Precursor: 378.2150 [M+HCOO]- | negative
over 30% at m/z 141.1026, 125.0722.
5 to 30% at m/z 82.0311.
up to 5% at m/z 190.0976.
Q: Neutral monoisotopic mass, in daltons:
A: 333.2165
Q: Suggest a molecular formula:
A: C17H27N5O2
Q: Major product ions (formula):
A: 141.1026 C7H13N2O-; 125.0722 C6H9N2O-; 82.0311 C4H4NO-
Q: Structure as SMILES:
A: CN1C(=O)CCC(NC(=O)NC2CCCCC2)C1c1ccnn1C
Q: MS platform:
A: Bruker timsTOF Pro 2
Q: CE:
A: 40 eV
Q: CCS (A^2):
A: 195.0
